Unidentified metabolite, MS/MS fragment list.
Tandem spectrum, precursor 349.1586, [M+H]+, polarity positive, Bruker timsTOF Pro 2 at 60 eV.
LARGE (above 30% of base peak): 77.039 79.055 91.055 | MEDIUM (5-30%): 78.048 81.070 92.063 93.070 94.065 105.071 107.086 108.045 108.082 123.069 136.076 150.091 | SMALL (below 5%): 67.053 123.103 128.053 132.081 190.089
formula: C18H24N2O3S
smiles: c1ccccc1C(=C)CNC(=O)N1CCCC2(CCS(=O)(=O)C2)C1
